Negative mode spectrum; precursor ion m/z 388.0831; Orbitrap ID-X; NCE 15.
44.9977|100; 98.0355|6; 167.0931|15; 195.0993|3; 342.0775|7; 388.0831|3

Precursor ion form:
[M+HCOO]-
Possible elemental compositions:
C16H16F3NO2S (-1.4 ppm), C15H19Cl2N3O2 (-1.6 ppm), C9H16F2N5O5P (-2.4 ppm), C15H14N5O3P (+4.3 ppm), C7H15F5N5O3P (+4.8 ppm); 43 CHNOPSFCl formulas within 5 ppm
What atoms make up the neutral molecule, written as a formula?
C15H19Cl2N3O2
Formula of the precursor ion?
C16H20Cl2N3O4-
Which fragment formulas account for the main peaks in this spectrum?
342.0775 C15H18Cl2N3O2-
Proposed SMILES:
CC(CN1CCCC1=O)NC(=O)NCc1cccc(Cl)c1Cl
Compound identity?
1-[(2,3-dichlorophenyl)methyl]-3-[1-(2-oxopyrrolidin-1-yl)propan-2-yl]urea
